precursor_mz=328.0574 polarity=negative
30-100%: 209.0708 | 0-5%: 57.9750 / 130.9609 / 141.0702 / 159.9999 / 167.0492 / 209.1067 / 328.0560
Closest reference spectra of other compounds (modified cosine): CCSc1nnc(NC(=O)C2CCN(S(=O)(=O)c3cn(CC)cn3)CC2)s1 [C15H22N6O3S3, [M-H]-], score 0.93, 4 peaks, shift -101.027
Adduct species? [M-H]-
What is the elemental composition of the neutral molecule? C16H15N3OS2
Q: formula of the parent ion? C16H14N3OS2-
Annotate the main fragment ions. 159.9999 C4H6N3S2-
Canonical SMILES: C(C)Sc1nnc(NC(=O)Cc2cccc3ccccc23)s1
Instrument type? Orbitrap ID-X
Collision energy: NCE 30
